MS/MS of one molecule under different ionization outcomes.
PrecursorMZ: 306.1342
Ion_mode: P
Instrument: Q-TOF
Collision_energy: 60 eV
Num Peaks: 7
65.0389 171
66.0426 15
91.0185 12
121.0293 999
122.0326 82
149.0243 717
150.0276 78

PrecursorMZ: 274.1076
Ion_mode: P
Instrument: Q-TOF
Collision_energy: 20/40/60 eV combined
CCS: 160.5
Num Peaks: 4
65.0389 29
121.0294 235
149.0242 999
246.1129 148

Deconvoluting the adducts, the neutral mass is 305.1269 from 306.1342 as [M+H]+; 305.1265 from 274.1076 as [M+H-CH3OH]+.
Q: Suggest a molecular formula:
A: C16H19NO5
Q: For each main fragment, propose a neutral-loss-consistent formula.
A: from the [M+H]+ precursor, 149.0243 C8H5O3+, 121.0293 C7H5O2+, 65.0389 C5H5+
Q: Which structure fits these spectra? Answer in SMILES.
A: COC(=O)C1(NC(=O)c2ccc3c(c2)OCO3)CCCCC1
